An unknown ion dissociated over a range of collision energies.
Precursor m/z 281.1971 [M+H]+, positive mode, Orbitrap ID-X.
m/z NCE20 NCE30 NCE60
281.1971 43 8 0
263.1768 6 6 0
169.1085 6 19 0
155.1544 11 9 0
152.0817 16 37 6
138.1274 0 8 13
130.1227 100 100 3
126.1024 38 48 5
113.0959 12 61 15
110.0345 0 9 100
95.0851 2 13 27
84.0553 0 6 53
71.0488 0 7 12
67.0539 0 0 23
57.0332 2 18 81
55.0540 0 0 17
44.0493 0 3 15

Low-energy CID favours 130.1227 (C7H16NO+), whereas high-energy CID favours 110.0345 (C4H4N3O+).
Which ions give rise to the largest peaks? 169.1085 C7H13N4O+, 152.0817 C7H10N3O+, 130.1227 C7H16NO+, 126.1024 C6H12N3+, 113.0959 C7H13O+, 110.0345 C4H4N3O+, 95.0851 C7H11+, 84.0553 C3H6N3+
What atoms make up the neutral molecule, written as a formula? C14H24N4O2
Annotated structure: CC(NC(=O)Nc1ccn(C(C)C)n1)C1CCCCO1
